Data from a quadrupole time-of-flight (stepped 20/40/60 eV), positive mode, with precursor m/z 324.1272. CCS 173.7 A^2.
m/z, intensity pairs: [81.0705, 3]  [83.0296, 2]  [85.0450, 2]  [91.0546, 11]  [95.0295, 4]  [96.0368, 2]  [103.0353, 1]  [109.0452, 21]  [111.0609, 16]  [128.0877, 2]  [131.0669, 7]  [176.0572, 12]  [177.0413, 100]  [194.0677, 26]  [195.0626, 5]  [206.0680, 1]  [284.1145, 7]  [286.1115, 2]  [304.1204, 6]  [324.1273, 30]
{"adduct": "[M+H]+", "neutral_mass": "323.1194", "formula": "C14H15F2N5O2", "groups": "amide, pyrazole, pyrimidine", "smiles": "Cn1cnc2c(C(=O)NCC34CCCC3C4(F)F)n[nH]c2c1=O"}
